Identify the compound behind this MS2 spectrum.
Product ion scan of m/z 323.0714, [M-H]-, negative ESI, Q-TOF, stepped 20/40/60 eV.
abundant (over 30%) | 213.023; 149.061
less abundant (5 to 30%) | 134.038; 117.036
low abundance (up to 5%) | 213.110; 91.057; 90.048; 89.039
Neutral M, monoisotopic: 324.0780. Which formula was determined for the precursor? C14H15N2O5S-. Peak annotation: 213.023 C9H9O4S-; 149.061 C9H9O2-; 134.038 C8H6O2-; 117.036 C8H5O-. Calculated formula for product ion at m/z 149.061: C9H9O2-. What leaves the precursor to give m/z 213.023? C5H6N2O. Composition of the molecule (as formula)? C14H16N2O5S. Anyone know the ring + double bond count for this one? 8. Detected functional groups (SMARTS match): ester, methoxy, sulfonamide, benzene ring. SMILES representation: COC(=O)c1cccc(S(=O)(=O)Nc2c(C)noc2C)c1C.
